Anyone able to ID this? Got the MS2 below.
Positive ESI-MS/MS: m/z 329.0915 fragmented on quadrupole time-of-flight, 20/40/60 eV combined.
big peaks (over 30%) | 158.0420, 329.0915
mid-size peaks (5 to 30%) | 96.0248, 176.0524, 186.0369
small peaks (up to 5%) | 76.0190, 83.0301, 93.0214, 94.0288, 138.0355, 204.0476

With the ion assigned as [M+H]+, the free molecule has mass 329.0915 - 1.0073 = 328.0842.
10 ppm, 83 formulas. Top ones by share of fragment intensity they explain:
C8H12F4N8S +0.1 ppm, 100%
C10H10F2N8O3 -0.5 ppm, 100%
C12H13F5N2O3 -1.2 ppm, 100%
C15H12F4N2O2 +2.2 ppm, 100%
While C15H12F4N2O2 and C8H12F4N8S explain an equal share of the peaks, the assignment goes to C15H12F4N2O2 (+2.2 ppm, RDBE 9).
Given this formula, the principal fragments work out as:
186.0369 C8H6F2NO2+, loss of C7H7F2N
93.0214 C5H3NO+, loss of C10H10F4NO
Which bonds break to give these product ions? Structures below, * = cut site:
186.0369 *C(=O)c1cc(OCC(F)F)ccn1
93.0214 *Oc1ccnc(*)c1
This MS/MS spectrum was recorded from CN(C(=O)c1cc(OCC(F)F)ccn1)c1ccc(F)c(F)c1, which has the formula C15H12F4N2O2.
